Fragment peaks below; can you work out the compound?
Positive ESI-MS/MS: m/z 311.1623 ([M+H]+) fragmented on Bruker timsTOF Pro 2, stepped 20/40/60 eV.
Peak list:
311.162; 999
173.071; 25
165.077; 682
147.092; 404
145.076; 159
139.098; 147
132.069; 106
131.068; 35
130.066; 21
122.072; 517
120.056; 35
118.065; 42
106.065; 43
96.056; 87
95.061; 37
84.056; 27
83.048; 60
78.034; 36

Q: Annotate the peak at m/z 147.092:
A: C9H11N2+
Q: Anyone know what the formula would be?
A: C16H18N6O
Q: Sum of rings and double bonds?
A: 11
Q: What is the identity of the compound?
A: 3-(1-methyl-1H-indol-6-yl)-1-{5H,6H,7H,8H-[1,2,4]triazolo[1,5-a]pyridin-6-yl}urea
Q: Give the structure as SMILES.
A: Cn1ccc2ccc(NC(=O)NC3CCc4ncnn4C3)cc21
